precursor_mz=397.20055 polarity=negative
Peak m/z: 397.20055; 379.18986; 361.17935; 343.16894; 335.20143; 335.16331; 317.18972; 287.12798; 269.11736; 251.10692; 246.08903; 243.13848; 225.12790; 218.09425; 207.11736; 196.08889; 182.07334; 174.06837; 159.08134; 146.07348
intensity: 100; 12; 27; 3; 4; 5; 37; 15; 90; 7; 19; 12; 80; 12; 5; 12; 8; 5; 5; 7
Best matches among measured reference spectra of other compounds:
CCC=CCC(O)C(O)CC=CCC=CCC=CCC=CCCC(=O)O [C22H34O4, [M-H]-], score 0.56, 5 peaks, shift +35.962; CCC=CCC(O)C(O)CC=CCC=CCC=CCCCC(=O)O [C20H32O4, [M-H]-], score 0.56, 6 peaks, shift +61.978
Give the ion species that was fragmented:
[M-H]-
Which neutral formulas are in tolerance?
C18H35ClO7 (+1.7 ppm), C24H30O5 (-3.8 ppm), C16H32ClFN4O4 (-4.5 ppm), C12H30N8O5S (+4.6 ppm), C16H30F3N4O2P (+5.0 ppm); 40 CHNOPSFCl formulas within 5 ppm
Provide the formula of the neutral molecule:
C24H30O5
Which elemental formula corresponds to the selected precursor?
C24H29O5-
Give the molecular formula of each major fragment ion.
361.17935 C24H25O3-; 317.18972 C23H25O-; 269.11736 C17H17O3-; 246.08903 C14H14O4-; 225.12790 C16H17O-
Ring/double-bond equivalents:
10
What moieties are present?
carboxylic acid; alcohol; benzene ring; alkyne
Annotation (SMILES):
CC#CCC(C)C(O)C=CC1C(O)CC2Oc3c(CCCC(=O)O)cccc3C21
Q: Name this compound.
beraprost
Instrument:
Orbitrap ID-X, MSn scans merged into one pseudo-MS2
CE:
NCE 20/30/40/60 merged
